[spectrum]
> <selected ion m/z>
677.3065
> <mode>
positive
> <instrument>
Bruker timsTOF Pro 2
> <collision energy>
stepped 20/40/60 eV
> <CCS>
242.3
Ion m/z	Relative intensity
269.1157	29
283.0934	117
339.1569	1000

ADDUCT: [2M+H]+
FORMULA: C17H18N6O2
SMILES: CN1C(=O)C(C)(C)COc2ccc(Nc3ncnc4[nH]ncc34)cc21
NAME: 3,3,5-trimethyl-7-({1H-pyrazolo[3,4-d]pyrimidin-4-yl}amino)-2,3,4,5-tetrahydro-1,5-benzoxazepin-4-one
